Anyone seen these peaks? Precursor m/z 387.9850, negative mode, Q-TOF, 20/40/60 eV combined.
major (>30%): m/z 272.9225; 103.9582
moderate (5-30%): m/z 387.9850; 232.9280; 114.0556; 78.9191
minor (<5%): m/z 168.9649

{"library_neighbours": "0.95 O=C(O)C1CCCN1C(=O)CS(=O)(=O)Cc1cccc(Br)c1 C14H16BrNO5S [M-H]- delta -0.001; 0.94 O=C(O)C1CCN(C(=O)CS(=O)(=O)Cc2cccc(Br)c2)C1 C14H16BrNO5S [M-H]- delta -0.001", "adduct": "[M-H]-", "neutral_mass": "388.9933", "formula": "C14H16BrNO5S", "smiles": "c1cc(CS(=O)(=O)CC(=O)N2CCCC2C(=O)O)ccc1Br"}
